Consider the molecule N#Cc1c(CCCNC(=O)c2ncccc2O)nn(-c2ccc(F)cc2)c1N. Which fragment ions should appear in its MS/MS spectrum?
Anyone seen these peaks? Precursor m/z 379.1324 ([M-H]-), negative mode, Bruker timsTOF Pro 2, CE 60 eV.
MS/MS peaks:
90.010 100 C4N3-
258.116 23 C13H13FN5-
135.037 16
214.066 8
118.041 7 C6H4N3-
119.025 6 C6H3N2O-
164.094 5 C7H10N5-
213.059 4 C11H6FN4-
227.074 4 C12H8FN4-
94.030 3 C5H4NO-
